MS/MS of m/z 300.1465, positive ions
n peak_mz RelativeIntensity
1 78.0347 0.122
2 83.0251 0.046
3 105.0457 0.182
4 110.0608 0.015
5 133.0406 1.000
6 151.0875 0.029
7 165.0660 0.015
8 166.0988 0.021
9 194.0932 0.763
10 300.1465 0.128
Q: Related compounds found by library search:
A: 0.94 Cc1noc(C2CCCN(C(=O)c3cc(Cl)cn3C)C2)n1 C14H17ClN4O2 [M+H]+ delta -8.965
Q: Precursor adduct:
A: [M+H]+
Q: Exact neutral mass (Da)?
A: 299.1382
Q: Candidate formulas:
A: C12H18FN5O3 (-0.5 ppm), C14H22ClN3O2 (-2.8 ppm), C15H17N5O2 (+3.3 ppm); 25 CHNOPSFCl formulas within 10 ppm
Q: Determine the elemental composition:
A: C15H17N5O2
Q: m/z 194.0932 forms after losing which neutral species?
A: C6H6N2
Q: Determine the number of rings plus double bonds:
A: 10
Q: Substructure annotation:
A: amide; nitrile; piperidine
Q: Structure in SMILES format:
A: Cc1noc(C2CCCN(C(=O)c3cc(C#N)cn3C)C2)n1
Q: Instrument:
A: Bruker timsTOF Pro 2
Q: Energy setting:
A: stepped 20/40/60 eV
Q: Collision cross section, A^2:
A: 171.2
